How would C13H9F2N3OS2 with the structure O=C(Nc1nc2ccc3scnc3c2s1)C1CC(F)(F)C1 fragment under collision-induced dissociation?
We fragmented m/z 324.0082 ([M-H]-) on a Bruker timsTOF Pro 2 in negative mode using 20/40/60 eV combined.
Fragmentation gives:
strong (>30%): 324.010 [C13H8F2N3OS2-] 304.003 [C13H7FN3OS2-] 205.986
medium (5-30%): 283.996 [C13H6N3OS2-] 204.978 173.006
weak (<5%): 281.981 256.002 252.024 178.975 145.994
